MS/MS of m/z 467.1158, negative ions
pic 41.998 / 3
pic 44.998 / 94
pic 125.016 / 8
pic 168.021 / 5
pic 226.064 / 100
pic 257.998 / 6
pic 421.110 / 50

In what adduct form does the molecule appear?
[M+HCOO]-
Q: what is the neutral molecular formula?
C19H23ClN4O3S
Assign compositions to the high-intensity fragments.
421.110 C19H22ClN4O3S-; 41.998 CNO-
List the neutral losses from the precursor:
CH2O2 (formic acid from the adduct) to 421.110
Diagnostic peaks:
41.998 = cyanate
Which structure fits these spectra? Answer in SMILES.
O=C(Cc1ccccc1Cl)NCCS(=O)(=O)N1CCN(c2ccccn2)CC1
Which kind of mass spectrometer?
Orbitrap ID-X
CE:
20% (normalized)
